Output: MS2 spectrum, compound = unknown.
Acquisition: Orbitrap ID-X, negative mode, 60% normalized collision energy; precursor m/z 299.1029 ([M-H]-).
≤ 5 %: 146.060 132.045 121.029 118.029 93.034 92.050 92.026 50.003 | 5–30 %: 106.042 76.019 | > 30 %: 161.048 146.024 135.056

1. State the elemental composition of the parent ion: C16H15N2O4-
2. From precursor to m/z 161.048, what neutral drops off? C7H8NO2
3. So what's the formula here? C16H16N2O4
4. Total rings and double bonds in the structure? 10
5. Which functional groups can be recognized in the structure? carboxylic acid; amide; methoxy; benzene ring; pyridine
6. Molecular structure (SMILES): COc1cccc(CN(C)C(=O)c2ccc(C(=O)O)cn2)c1
